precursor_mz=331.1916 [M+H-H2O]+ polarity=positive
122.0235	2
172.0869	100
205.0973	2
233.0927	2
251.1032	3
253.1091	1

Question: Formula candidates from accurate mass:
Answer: C17H29FO6 (+0.2 ppm), C21H24N4O (-0.4 ppm), C21H32S2 (+1.0 ppm), C13H26ClFN8 (-1.2 ppm); 17 CHNOPSFCl formulas within 5 ppm
Question: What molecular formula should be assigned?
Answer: C21H24N4O
Question: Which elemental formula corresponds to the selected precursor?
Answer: C21H23N4+
Question: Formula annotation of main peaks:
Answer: 172.0869 C10H10N3+
Question: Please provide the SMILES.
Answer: Cn1cc(CNCC2(O)CCCc3ccccc32)c(-c2ccncc2)n1
Question: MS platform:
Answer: Orbitrap ID-X
Question: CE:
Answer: NCE 30
